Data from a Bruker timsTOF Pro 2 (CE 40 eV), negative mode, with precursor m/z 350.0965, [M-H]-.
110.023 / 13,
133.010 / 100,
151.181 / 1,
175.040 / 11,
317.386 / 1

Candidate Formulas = C19H17N3O2S (-1.1 ppm), C8H17ClF3N7O3 (+1.2 ppm), C11H19ClFN7OS (-1.9 ppm), C15H13N9S (+6.6 ppm), C13H25ClF3NS2 (-8.9 ppm); 93 CHNOPSFCl formulas within 10 ppm
Formula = C19H17N3O2S
Fragments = 175.040 C8H5N3O2-; 133.010 C8H5S-; 110.023 C5H4NO2-
Smiles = O=C(NC1CCCN(c2cccnc2)C1=O)c1cc2ccccc2s1
Name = N-[2-oxo-1-(pyridin-3-yl)piperidin-3-yl]-1-benzothiophene-2-carboxamide
